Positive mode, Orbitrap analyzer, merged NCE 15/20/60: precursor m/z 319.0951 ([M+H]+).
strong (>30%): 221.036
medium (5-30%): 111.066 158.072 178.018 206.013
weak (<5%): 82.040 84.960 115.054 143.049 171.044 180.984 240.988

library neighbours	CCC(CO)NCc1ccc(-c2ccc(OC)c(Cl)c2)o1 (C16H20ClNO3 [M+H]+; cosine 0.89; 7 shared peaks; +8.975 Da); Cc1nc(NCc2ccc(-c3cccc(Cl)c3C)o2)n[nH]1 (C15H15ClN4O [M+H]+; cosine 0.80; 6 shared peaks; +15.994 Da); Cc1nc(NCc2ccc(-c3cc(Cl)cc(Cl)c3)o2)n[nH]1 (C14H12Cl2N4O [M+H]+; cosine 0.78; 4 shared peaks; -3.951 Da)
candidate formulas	C15H15ClN4O2 (-1.7 ppm), C12H21ClF2O3S (+3.2 ppm), C11H16FN4O4P (-4.7 ppm); 40 CHNOPSFCl formulas within 5 ppm
formula	C15H15ClN4O2
groups	methoxy, benzene ring, furan, aryl chloride
smiles	COc1ccc(-c2ccc(CNc3n[nH]c(C)n3)o2)cc1Cl
